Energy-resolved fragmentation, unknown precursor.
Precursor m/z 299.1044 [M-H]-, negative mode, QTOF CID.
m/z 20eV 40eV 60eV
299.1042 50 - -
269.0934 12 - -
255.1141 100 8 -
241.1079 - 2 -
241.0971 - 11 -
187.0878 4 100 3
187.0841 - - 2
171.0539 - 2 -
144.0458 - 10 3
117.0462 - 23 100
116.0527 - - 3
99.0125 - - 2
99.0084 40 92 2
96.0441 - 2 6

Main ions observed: 269.0934 C15H13N2O3-, 255.1141 C15H15N2O2-, 241.0971 C14H13N2O2-, 187.0878 C11H11N2O-, 144.0458 C9H6NO-, 99.0084 C4H3O3-
What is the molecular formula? C16H16N2O4
Top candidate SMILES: Cc1nc(-c2cccc(N3CC(C(=O)O)CC3=O)c2)oc1C
